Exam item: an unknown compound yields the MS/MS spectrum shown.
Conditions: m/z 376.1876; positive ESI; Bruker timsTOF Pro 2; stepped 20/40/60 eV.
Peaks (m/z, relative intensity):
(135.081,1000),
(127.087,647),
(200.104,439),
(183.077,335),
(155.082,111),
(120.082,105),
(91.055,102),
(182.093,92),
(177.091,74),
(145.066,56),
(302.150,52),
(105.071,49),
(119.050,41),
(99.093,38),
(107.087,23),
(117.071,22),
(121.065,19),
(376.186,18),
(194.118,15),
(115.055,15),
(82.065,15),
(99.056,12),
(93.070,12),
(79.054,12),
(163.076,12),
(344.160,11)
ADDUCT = [M+H]+
FORMULA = C19H25N3O5
GROUPS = ester; amide; lactam; methoxy; benzene ring; piperazine
SMILES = CCN1CCN(CC(=O)NC(CC(=O)OC)c2ccc(C)cc2)C(=O)C1=O
